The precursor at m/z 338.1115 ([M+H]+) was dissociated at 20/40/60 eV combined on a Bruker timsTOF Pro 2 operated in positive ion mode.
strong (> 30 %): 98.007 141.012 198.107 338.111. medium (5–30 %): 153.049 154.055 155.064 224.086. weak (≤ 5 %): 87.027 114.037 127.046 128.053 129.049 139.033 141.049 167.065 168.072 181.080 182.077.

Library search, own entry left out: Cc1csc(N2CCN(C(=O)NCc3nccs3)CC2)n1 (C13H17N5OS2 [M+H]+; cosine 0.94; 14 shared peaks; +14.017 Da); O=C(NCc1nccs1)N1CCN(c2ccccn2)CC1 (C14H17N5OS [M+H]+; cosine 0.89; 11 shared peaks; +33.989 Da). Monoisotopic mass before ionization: 337.1031. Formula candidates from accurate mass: C19H16FN3S (-2.0 ppm), C12H16N7O3P (-3.0 ppm), C14H19N5OS2 (+3.3 ppm), C13H21ClFN3O2S (+4.5 ppm), C15H20N3O2PS (+8.4 ppm); 74 CHNOPSFCl formulas within 10 ppm. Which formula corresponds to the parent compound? C14H19N5OS2. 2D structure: Cc1nc(N2CCN(C(=O)NCc3nccs3)CC2)sc1C.
